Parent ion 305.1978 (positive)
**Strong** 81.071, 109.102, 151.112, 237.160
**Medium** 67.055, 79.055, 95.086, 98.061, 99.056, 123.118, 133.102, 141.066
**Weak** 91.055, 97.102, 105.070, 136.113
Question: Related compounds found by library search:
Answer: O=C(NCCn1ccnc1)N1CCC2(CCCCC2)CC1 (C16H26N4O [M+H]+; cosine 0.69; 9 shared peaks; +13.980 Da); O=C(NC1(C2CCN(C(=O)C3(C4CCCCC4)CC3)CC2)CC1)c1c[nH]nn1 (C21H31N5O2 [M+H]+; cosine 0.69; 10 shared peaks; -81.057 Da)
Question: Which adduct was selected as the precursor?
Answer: [M+H]+
Question: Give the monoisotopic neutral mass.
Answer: 304.1899
Question: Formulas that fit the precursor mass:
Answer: C16H24N4O2 (+2.0 ppm), C16H32OS2 (+3.5 ppm), C13H28N4O2S (-9.1 ppm); 12 CHNOPSFCl formulas within 10 ppm
Question: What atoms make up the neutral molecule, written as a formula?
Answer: C16H24N4O2
Question: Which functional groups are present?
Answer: imide, urea, pyrazole
Question: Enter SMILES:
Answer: C(Cn1cccn1)N1C(=O)NCC(C2CCCCCC2)C1=O
Question: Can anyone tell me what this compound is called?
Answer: 5-cycloheptyl-3-[2-(1H-pyrazol-1-yl)ethyl]-1,3-diazinane-2,4-dione
Question: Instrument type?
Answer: Bruker timsTOF Pro 2
Question: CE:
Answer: 40 eV
Question: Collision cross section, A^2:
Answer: 174.2
